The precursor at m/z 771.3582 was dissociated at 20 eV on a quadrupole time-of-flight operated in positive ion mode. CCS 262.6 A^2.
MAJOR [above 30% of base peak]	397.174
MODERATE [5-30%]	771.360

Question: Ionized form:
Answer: [2M+Na]+
Question: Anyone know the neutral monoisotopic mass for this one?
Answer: 374.1842
Question: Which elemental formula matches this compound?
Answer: C20H26N2O5
Question: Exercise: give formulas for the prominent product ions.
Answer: 397.174 C20H26N2NaO5+
